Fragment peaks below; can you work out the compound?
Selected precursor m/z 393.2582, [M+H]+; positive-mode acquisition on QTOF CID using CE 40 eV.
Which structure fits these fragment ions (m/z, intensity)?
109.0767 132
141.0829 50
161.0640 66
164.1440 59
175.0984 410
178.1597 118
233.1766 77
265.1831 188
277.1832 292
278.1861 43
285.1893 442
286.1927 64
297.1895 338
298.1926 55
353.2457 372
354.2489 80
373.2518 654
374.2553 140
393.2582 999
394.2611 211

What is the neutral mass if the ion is [M+H]+? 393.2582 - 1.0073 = 392.2509 Da.
Of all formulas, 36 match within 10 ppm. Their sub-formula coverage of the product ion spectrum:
C19H37FN2O3S +0.1 ppm, 57%
C17H31F3N6O -0.6 ppm, 45%
C20H41O3PS -1.2 ppm, 36%
C20H30F2N6 +2.4 ppm, 75%
C22H36N2O2S +3.0 ppm, 34%
Of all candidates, C20H30F2N6 explains the product ions best (+2.4 ppm, RDBE 8).
Key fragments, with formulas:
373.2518 C20H30FN6+, loss of hydrogen fluoride (FH)
353.2457 C20H29N6+, loss of F2H2
297.1895 C15H23F2N4+, loss of C5H8N2
285.1893 C14H23F2N4+, loss of C6H8N2
277.1832 C15H22FN4+, loss of C5H9FN2
265.1831 C14H22FN4+, loss of C6H9FN2
175.0984 C9H11N4+, loss of C11H20F2N2
What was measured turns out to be C1CN(c2nnc(Cn3nc(C)cc3C)n2CC(F)F)CCC12CCCCC2, i.e. C20H30F2N6.
